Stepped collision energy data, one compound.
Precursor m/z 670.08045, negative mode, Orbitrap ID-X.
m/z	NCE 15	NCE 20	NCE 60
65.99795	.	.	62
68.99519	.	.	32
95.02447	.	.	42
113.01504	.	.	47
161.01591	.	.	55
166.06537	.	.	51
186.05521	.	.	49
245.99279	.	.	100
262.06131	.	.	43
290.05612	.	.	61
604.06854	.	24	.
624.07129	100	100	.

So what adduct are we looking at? [M+HCOO]-. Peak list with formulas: 624.07129 C26H16ClF9N3O3-; 95.02447 C4H3N2O-; 68.99519 CF3-; 65.99795 C3NO-. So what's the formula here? C26H17ClF9N3O3. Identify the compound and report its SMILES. O=C(CNC(=O)c1ccc(C2=NOC(c3cc(Cl)cc(C(F)(F)F)c3)(C(F)(F)F)C2)c2ccccc12)NCC(F)(F)F. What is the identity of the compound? Afoxolaner.
